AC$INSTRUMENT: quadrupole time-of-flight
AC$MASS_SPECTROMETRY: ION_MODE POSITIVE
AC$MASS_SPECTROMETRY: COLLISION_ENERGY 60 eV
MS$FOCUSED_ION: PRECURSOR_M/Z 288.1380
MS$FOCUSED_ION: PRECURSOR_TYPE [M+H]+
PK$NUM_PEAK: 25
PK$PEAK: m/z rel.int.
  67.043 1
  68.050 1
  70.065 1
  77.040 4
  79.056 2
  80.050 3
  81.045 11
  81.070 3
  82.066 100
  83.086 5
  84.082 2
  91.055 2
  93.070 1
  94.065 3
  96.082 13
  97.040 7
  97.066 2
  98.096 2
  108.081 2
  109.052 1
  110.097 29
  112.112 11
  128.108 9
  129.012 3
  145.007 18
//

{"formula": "C12H21N3O3S", "groups": "methoxy, sulfonamide, pyrazole", "smiles": "COCC1CCCN(S(=O)(=O)c2cnn(C)c2)CC1"}
